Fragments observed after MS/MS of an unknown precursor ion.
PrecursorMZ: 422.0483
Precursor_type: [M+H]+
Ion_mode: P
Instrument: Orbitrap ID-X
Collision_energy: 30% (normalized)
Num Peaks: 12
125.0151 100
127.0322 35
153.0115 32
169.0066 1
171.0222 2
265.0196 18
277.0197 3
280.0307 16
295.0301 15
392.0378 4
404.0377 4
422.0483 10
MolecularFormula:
C19H17Cl2N3O2S
Give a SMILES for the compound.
O=C(CSc1ncc(CO)n1Cc1ccc(Cl)cc1)Nc1cccc(Cl)c1
